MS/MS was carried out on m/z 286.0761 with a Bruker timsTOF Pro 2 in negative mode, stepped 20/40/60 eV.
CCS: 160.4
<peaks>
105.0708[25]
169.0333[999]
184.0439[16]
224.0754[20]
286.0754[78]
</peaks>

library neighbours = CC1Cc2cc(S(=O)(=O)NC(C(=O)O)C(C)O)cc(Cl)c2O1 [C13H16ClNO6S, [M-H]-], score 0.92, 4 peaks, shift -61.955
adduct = [M-H]-
formula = C12H17NO5S
precursor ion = C12H16NO5S-
fragments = 169.0333 C8H9O2S-
smiles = CCc1ccccc1S(=O)(=O)NC(C(=O)O)C(C)O
name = (2S,3S)-2-(2-ethylbenzenesulfonamido)-3-hydroxybutanoic acid
